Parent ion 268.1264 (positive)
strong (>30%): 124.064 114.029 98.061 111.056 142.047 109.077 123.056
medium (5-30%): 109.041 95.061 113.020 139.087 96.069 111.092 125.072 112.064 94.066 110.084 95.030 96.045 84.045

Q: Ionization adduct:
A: [M+H]+
Q: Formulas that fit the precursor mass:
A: C10H16F3N3O2 (-1.3 ppm), C13H15F2N3O (+3.0 ppm), C6H12F3N9 (+8.8 ppm); 15 CHNOPSFCl formulas within 10 ppm
Q: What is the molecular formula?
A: C13H15F2N3O
Q: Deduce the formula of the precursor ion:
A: C13H16F2N3O+
Q: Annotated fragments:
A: 124.064 C6H8N2O+; 114.029 C6H4F2+; 111.056 C5H7N2O+
Q: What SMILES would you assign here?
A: COc1c(CNc2ccc(F)c(F)c2)c(C)nn1C
Q: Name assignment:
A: 3,4-difluoro-N-[(5-methoxy-1,3-dimethyl-1H-pyrazol-4-yl)methyl]aniline
Q: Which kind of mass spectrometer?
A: Bruker timsTOF Pro 2
Q: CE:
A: 60 eV
Q: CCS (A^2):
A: 159.7
